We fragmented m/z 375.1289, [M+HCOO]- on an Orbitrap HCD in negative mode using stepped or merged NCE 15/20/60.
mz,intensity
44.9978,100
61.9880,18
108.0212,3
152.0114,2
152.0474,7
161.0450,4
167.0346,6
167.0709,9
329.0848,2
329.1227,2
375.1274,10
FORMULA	C15H22O8
SMILES	COc1cc(CCO)ccc1OC1OC(CO)C(O)C(O)C1O
NAME	Homovanillyl alcohol 4-O-glucoside
